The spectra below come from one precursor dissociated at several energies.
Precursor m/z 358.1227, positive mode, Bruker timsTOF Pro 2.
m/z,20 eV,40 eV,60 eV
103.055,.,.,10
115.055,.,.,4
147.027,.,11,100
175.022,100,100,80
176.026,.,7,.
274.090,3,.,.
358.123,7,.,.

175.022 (C10H7OS+) rules the low-energy spectrum, and 147.027 (C9H7S+) rules the high-energy one.
Determine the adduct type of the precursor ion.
[M+H]+
Annotate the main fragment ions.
175.022 C10H7OS+; 147.027 C9H7S+
MolecularFormula:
C18H19N3O3S
Please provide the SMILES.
COC1CC(c2nnc(C)o2)N(C(=O)c2sc3ccccc3c2C)C1
Name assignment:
2-[(2R,4S)-4-methoxy-1-(3-methyl-1-benzothiophene-2-carbonyl)pyrrolidin-2-yl]-5-methyl-1,3,4-oxadiazole
